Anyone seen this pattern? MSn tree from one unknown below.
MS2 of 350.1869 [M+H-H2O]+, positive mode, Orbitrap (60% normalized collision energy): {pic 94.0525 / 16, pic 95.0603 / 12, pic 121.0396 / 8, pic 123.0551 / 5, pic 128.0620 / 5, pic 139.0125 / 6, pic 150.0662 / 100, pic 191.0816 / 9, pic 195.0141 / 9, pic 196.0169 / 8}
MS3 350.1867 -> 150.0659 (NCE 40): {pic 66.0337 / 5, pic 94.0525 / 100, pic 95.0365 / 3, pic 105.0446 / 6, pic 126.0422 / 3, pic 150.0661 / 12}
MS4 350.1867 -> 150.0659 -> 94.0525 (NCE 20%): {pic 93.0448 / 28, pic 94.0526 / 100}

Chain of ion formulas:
C21H24N3O2+ -(C14H16O)-> C7H8N3O+ -(C2H2NO)-> C5H6N2+
- Based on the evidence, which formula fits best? C21H25N3O3
- Predicted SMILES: CC(C)C(=O)Nc1cc(C(=O)N2CCC(O)(c3ccccc3)CC2)ccn1
